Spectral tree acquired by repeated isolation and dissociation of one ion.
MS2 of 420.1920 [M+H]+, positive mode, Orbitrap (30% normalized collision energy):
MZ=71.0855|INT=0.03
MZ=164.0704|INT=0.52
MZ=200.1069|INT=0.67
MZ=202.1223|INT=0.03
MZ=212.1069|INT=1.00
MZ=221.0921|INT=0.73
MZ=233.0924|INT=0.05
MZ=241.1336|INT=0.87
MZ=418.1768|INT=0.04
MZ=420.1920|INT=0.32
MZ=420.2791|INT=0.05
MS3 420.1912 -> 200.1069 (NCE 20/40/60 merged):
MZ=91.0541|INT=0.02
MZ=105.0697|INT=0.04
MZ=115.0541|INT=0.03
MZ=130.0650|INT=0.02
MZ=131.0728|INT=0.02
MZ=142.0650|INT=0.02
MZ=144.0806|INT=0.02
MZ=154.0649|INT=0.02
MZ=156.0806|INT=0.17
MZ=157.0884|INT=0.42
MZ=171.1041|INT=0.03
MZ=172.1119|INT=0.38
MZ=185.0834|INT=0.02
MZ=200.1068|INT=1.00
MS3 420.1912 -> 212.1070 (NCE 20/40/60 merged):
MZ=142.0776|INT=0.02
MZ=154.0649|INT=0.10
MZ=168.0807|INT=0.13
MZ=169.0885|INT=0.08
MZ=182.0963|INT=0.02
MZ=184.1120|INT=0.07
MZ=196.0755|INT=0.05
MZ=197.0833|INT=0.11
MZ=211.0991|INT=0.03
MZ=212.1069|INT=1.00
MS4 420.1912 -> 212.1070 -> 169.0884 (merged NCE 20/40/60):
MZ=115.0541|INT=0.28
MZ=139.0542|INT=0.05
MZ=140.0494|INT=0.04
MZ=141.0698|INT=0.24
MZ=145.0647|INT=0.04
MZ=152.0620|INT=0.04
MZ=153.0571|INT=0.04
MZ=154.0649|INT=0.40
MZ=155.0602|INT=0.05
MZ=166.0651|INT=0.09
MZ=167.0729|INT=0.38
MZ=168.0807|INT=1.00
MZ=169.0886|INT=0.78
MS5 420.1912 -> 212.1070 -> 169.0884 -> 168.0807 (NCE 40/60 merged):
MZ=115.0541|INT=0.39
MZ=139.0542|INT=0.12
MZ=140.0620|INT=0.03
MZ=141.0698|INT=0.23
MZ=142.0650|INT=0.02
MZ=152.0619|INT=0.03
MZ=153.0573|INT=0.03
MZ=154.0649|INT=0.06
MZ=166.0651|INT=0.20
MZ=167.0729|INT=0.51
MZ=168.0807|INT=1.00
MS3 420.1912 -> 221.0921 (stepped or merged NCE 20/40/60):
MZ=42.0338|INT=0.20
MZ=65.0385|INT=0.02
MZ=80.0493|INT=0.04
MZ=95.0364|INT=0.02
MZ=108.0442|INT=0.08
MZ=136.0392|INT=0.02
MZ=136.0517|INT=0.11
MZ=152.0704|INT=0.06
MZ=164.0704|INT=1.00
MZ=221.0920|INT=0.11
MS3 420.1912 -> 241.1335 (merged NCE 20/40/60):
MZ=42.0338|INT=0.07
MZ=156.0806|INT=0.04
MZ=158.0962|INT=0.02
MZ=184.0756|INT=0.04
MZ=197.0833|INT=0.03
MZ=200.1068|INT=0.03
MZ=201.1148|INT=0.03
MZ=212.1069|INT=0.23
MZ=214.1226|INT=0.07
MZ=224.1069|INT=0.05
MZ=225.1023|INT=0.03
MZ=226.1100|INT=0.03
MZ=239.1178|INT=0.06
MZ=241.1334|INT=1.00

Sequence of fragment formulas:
C24H26N3O4+ -(C11H12N2O3)-> C13H14NO+
C24H26N3O4+ -(C10H12N2O3)-> C14H14NO+ -(C2H3O)-> C12H11N+ -(H)-> C12H10N+
C24H26N3O4+ -(C13H13NO)-> C11H13N2O3+
C24H26N3O4+ -(C9H9NO3)-> C15H17N2O+
{"formula": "C24H25N3O4", "smiles": "N(C(=O)CN1CCc2[nH]c3c(C)cc(C)cc3c(=O)c2C1)c1ccc2c(c1)OCCO2"}
